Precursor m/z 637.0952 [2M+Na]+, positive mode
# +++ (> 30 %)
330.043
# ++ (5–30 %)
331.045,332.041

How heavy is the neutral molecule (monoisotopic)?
307.0528
Neutral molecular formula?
C15H9N5OS
Main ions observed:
330.043 C15H9N5NaOS+
Instrument:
Bruker timsTOF Pro 2
CE:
20 eV
CCS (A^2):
234.0
